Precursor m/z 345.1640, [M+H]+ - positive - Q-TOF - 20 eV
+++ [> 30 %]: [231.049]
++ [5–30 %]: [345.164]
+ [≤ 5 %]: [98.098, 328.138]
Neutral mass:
344.1558
Calculated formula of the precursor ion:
C19H25N2O2S+
Can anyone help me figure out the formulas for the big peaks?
231.049 C13H11O2S+
Deduce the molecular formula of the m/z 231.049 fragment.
C13H11O2S+
Determine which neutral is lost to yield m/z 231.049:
C6H14N2
Proposed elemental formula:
C19H24N2O2S
Rings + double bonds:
9
Key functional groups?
amide, methoxy, primary amine, benzene ring, piperidine, thiophene
SMILES:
c1cc(-c2cc(C(=O)N3CCC(N)CC3C)sc2C)ccc1OC
Give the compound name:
1-[4-(4-methoxyphenyl)-5-methylthiophene-2-carbonyl]-2-methylpiperidin-4-amine
